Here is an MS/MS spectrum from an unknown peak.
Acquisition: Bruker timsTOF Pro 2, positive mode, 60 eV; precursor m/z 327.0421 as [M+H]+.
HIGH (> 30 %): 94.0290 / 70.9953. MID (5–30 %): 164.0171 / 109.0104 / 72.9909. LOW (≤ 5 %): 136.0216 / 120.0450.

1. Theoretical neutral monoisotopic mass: 326.0337
2. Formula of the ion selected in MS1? C14H10F3N2O2S+
3. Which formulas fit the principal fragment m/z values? 94.0290 C5H4NO+
4. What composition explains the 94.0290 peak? C5H4NO+
5. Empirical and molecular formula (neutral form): C14H9F3N2O2S
6. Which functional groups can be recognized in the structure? pyridine, furan, thiazole, trifluoromethyl
7. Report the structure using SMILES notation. O=c1ccc(C(F)(F)F)cn1Cc1csc(-c2ccoc2)n1
